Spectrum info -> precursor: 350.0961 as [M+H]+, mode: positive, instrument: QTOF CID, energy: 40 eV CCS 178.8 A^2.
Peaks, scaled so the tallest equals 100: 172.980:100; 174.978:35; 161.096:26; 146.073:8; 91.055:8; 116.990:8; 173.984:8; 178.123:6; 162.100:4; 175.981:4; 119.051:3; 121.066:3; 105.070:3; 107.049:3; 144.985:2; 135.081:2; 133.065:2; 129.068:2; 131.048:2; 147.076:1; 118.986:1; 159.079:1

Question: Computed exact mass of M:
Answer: 349.0881
Question: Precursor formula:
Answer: C18H18ClFNO3+
Question: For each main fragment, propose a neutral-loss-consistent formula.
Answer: 172.980 C7H3ClFO2+, 161.096 C11H13O+, 116.990 C5H3ClF+, 91.055 C7H7+
Question: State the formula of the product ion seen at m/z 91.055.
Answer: C7H7+
Question: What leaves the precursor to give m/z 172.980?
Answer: C11H15NO
Question: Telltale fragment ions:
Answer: 91.055 = benzyl/tropylium
Question: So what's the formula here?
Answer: C18H17ClFNO3
Question: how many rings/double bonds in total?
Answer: 10
Question: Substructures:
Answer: amide, phenol, methoxy, benzene ring, pyrrolidine, aryl fluoride, aryl chloride
Question: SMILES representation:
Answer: COc1ccccc1C1CCN(C(=O)c2cc(F)cc(Cl)c2O)C1
